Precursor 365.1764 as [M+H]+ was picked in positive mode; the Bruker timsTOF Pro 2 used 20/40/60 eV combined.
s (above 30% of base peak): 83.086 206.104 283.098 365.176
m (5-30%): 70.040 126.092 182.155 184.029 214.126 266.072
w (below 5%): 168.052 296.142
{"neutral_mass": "364.1681", "candidate_formulas": "C16H24N6O2S (+2.7 ppm), C9H24F3N8O2P (-5.7 ppm), C9H27ClFN8O2P (+6.6 ppm); 68 CHNOPSFCl formulas within 10 ppm", "formula": "C16H24N6O2S", "name": "N-cyclohexyl-3-methyl-2-({5-[(1H-1,2,4-triazol-1-yl)methyl]-1,3,4-oxadiazol-2-yl}sulfanyl)butanamide", "smiles": "CC(C)C(Sc1nnc(Cn2cncn2)o1)C(=O)NC1CCCCC1"}
